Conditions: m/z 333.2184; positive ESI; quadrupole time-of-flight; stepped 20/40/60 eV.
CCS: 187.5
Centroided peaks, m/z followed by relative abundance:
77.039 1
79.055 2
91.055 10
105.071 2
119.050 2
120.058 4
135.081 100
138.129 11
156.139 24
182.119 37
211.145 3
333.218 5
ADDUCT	[M+H]+
NEUTRAL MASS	332.2100
PRECURSOR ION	C19H29N2O3+
FRAGMENTS	182.119 C10H16NO2+, 156.139 C9H18NO+, 138.129 C9H16N+, 135.081 C9H11O+, 91.055 C7H7+
DIAGNOSTIC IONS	91.055 = benzyl/tropylium
FORMULA	C19H28N2O3
RDBE	7
GROUPS	methoxy, urea, benzene ring, piperidine
SMILES	COc1ccc(CNC(=O)N2CCC(C3CCCO3)CC2)cc1C
